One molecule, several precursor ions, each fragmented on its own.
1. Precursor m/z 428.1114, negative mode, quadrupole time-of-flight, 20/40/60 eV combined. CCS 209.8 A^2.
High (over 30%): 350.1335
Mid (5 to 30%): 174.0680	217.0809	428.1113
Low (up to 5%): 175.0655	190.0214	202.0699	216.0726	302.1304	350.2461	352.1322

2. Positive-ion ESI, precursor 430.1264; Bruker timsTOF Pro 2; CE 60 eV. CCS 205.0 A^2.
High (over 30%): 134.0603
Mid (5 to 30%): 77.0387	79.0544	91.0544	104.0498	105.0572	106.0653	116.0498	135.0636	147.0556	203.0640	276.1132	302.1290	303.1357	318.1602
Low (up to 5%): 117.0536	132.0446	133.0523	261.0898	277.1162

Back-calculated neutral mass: 429.1187 from 428.1114 as [M-H]-, 429.1191 from 430.1264 as [M+H]+.
Q: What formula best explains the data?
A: C21H23N3O3S2
Q: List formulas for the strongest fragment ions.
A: from the [M+H]+ precursor, 203.0640 C11H11N2S+, 134.0603 C8H8NO+, 116.0498 C8H6N+, 106.0653 C7H8N+, 91.0544 C7H7+
Q: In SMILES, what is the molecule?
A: CC(C)c1ccc(-c2csc(NC(=O)c3ccccc3N(C)S(C)(=O)=O)n2)cc1
Q: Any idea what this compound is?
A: 2-(N-methylmethanesulfonamido)-N-{4-[4-(propan-2-yl)phenyl]-1,3-thiazol-2-yl}benzamide
